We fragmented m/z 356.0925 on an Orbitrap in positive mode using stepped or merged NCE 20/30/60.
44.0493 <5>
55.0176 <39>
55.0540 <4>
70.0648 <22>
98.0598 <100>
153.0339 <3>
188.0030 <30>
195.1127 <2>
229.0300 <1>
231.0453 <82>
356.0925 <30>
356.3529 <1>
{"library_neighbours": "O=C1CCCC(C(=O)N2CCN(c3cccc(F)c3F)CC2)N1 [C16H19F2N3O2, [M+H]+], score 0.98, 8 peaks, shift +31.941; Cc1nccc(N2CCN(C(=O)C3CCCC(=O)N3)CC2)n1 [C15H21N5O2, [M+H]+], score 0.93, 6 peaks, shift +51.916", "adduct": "[M+H]+", "formula": "C16H19Cl2N3O2", "groups": "amide; lactam; aniline nitrogen; benzene ring; piperazine; aryl chloride", "smiles": "C(=O)(C1CCCC(=O)N1)N1CCN(c2c(Cl)cccc2Cl)CC1"}
